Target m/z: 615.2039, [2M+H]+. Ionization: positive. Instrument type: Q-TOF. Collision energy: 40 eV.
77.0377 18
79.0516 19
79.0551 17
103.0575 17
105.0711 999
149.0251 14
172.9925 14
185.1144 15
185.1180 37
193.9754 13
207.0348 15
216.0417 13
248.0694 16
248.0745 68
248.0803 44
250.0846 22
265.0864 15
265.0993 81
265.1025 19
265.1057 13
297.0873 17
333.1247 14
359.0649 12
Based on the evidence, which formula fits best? C14H17N3O3S
Composition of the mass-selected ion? C28H35N6O6S2+
Give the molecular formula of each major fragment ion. 265.0993 C13H17N2O2S+; 248.0745 C13H14NO2S+; 105.0711 C8H9+
What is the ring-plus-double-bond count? 8
Molecular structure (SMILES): Cc1ccc(CNS(=O)(=O)c2cc(C(N)=O)n(C)c2)cc1
Which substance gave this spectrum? 1-methyl-4-{[(4-methylphenyl)methyl]sulfamoyl}-1H-pyrrole-2-carboxamide
